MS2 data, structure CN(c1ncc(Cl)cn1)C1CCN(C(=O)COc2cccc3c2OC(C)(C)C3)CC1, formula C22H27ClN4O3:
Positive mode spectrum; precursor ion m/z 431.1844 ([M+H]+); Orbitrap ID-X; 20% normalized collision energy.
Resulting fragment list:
431.184	96
413.173	40
288.159	87
260.164	4
246.112	5
234.112	4
227.106	100
218.117	2
177.091	14
144.032	4
96.080	2
84.080	62
